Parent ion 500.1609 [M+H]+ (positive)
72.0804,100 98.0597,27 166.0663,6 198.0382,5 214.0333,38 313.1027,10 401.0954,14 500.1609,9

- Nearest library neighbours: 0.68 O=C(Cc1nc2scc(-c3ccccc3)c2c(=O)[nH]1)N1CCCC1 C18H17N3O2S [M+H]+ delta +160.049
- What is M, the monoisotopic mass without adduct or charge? 499.1553
- Candidate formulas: C21H28ClFN5O4P (-3.1 ppm), C23H25F4N3O3S (-3.3 ppm), C18H26ClN9O4S (+3.9 ppm), C24H18FN9O3 (+3.9 ppm); 190 CHNOPSFCl formulas within 5 ppm
- Formula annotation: C23H25F4N3O3S
- For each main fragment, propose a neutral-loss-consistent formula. 214.0333 C9H9FNO2S+, 98.0597 C5H8NO+, 72.0804 C4H10N+
- Connectivity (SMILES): O=C(C(Cc1cccc(C(F)(F)F)c1)NS(=O)(=O)c1cc(F)c2c(c1)CCNC2)N1CCCC1
- Compound: PFI-2
- Instrument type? Orbitrap ID-X
- Collision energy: 30% (normalized)
